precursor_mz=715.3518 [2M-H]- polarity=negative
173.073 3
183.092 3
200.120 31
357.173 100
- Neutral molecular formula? C22H22N4O
- Write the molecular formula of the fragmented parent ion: C44H43N8O2-
- Which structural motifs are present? amide, benzene ring, indole, piperidine, imidazole
- Compound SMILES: Cc1ccc2cc(C(=O)N3CCC(c4nc5ccccc5[nH]4)CC3)[nH]c2c1
- Instrument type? Bruker timsTOF Pro 2
- Energy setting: 60 eV
- CCS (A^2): 270.4
